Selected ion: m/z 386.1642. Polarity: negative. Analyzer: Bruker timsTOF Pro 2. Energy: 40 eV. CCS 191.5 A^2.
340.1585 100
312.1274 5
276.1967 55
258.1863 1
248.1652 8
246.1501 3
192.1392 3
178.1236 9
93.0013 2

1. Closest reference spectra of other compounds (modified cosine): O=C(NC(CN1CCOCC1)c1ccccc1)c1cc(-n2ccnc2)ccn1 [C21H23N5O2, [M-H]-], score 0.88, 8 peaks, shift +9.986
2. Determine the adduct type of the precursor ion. [M+HCOO]-
3. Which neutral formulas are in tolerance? C17H27NO4S (-0.2 ppm), C11H28N5O3PS (+2.8 ppm), C14H25F2NO6 (+2.9 ppm), C14H26ClF2N3O2 (-6.3 ppm); 37 CHNOPSFCl formulas within 10 ppm
4. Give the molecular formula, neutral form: C17H27NO4S
5. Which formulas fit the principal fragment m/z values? 340.1585 C17H26NO4S-; 312.1274 C15H22NO4S-; 276.1967 C17H26NO2-; 248.1652 C15H22NO2-; 178.1236 C11H16NO-
6. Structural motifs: amide; sulfone; alcohol
7. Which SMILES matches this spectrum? O=C(NCC1(O)CCS(=O)(=O)CC1)C1C2CC3CC(C2)CC1C3
